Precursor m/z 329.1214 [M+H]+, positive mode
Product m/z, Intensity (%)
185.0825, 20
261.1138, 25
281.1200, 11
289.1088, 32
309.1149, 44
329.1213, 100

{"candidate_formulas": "C17H14F2N4O (+1.7 ppm), C9H21FN6O2S2 (-3.1 ppm), C17H22F2S2 (+3.1 ppm), C15H19F2N2O2P (-3.3 ppm), C8H17F5N4O4 (-8.8 ppm); 63 CHNOPSFCl formulas within 10 ppm", "formula": "C17H14F2N4O", "precursor_ion": "C17H15F2N4O+", "fragments": "309.1149 C17H14FN4O+; 289.1088 C17H13N4O+; 281.1200 C16H14FN4+; 261.1138 C16H13N4+; 185.0825 C10H9N4+", "neutral_losses": "FH (hydrogen fluoride) to 309.1149", "groups": "amide, benzene ring", "smiles": "Cc1nc(-c2cccc(NC(=O)C(F)(F)c3ccccc3)c2)n[nH]1", "instrument": "Bruker timsTOF Pro 2", "collision_energy": "20 eV", "ccs": "186.1"}
